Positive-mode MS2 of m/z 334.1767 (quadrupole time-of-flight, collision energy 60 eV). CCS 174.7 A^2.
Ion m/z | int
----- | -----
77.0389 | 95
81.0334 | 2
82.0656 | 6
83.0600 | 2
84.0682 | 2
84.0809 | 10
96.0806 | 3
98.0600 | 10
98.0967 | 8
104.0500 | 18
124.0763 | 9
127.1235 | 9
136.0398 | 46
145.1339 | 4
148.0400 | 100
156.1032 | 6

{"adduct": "[M+H]+", "neutral_mass": "333.1689", "precursor_ion": "C17H24N3O4+", "fragments": "148.0400 C8H6NO2+; 136.0398 C7H6NO2+; 127.1235 C7H15N2+; 124.0763 C7H10NO+; 104.0500 C7H6N+; 98.0600 C5H8NO+; 84.0809 C5H10N+; 77.0389 C6H5+", "diagnostic_ions": "77.0389 = phenyl", "formula": "C17H23N3O4", "rdbe": "8", "groups": "amide; alcohol; tertiary amine; benzene ring; piperazine", "smiles": "CC(O)CN1CCN(C(=O)CCn2c(=O)oc3ccccc32)CC1"}
